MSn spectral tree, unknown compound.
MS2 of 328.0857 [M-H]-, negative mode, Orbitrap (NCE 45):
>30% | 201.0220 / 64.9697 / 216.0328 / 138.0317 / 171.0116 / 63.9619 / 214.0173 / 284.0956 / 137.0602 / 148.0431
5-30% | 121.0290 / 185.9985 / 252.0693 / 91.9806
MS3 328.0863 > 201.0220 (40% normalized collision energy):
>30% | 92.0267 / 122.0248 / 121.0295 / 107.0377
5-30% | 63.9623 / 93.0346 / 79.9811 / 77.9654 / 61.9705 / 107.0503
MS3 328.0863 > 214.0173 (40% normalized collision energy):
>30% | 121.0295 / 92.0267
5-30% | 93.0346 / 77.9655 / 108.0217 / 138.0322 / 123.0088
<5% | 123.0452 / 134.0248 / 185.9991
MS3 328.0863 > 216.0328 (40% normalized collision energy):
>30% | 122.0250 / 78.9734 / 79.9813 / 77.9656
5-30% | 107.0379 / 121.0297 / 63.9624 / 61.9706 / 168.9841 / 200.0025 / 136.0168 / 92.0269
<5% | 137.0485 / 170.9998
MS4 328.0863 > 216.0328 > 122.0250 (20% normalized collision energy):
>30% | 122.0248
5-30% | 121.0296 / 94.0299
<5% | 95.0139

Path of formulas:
C14H18NO6S- -(C6H9NO2)-> C8H9O4S-
C14H18NO6S- -(C6H10O2)-> C8H8NO4S-
C14H18NO6S- -(C6H8O2)-> C8H10NO4S-
Formula: C14H19NO6S
Smiles: C(=O)(O)C1CCN(S(=O)(=O)c2ccc(OC)cc2OC)CC1
